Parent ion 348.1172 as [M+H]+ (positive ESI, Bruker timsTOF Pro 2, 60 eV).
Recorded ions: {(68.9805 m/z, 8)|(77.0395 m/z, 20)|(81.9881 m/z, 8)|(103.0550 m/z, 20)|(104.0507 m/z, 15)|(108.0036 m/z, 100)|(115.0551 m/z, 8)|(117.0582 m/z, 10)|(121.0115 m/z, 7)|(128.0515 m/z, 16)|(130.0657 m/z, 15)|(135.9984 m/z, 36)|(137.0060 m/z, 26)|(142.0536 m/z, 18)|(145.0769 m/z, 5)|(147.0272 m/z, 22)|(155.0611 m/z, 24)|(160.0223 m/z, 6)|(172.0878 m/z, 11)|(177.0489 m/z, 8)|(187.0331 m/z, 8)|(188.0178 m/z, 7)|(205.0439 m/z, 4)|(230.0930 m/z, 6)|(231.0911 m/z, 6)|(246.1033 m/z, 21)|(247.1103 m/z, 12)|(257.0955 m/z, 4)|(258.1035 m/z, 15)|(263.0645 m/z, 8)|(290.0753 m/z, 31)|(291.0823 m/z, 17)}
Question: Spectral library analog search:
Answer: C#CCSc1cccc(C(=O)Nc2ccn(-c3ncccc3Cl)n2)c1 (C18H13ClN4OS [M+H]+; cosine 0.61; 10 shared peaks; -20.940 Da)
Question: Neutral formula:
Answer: C20H17N3OS
Question: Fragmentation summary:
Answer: 290.0753 C17H12N3S+; 155.0611 C10H7N2+; 147.0272 C9H7S+; 137.0060 C7H5OS+; 108.0036 C6H4S+
Question: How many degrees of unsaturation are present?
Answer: 14
Question: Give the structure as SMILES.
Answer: C#CCSc1cccc(C(=O)Nc2nn(-c3ccccc3)cc2C)c1
